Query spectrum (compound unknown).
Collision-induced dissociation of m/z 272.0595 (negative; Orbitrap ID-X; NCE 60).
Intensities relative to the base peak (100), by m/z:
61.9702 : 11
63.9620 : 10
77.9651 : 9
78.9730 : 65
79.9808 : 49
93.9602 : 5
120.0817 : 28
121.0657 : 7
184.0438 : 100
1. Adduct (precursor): [M-H]-
2. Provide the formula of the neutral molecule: C11H15NO5S
3. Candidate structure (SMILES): Cc1ccc(S(=O)(=O)NCC(O)C(=O)O)c(C)c1
